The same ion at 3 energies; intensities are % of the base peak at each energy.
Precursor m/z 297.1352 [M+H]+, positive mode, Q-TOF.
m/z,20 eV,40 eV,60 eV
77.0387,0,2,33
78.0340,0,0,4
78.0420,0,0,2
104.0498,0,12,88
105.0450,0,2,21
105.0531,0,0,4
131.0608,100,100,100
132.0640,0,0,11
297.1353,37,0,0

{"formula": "C16H16N4O2", "name": "N-({1H-pyrrolo[2,3-b]pyridin-6-yl}methyl)-4,5,6,7-tetrahydro-2,1-benzoxazole-3-carboxamide", "smiles": "O=C(NCc1ccc2cc[nH]c2n1)c1onc2c1CCCC2"}
